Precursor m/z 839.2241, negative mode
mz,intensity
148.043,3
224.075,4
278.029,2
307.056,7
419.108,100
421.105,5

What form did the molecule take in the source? [2M-H]-
Formula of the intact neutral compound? C20H21FN2O5S
Give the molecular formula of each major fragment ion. 419.108 C20H20FN2O5S-; 307.056 C14H12FN2O3S-; 224.075 C11H14NO2S-
Assigned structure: COC(=O)c1cc(NC(=O)c2cccc(S(=O)(=O)NC3CCCC3)c2)ccc1F
Which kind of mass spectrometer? Bruker timsTOF Pro 2
Collision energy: 60 eV
CCS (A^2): 277.7
